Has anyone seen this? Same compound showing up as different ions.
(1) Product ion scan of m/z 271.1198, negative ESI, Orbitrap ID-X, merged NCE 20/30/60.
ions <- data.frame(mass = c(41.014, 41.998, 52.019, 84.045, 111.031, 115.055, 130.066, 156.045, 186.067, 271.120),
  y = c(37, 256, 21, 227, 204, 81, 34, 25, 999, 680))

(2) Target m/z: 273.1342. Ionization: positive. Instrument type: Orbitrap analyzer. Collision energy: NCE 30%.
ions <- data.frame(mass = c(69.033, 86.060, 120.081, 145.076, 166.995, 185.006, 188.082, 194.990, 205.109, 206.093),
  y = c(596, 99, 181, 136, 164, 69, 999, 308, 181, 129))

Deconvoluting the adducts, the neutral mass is 272.1271 from 271.1198 as [M-H]-, 272.1269 from 273.1342 as [M+H]+.
1. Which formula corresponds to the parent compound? C14H16N4O2
2. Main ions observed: from the [M-H]- precursor, 186.067 C10H8N3O-, 130.066 C9H8N-, 111.031 C3H3N4O-, 84.045 C4H6NO-, 41.998 CNO-
3. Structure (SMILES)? O=C(NC(Cc1ccccc1)c1n[nH]c(=O)[nH]1)C1CC1
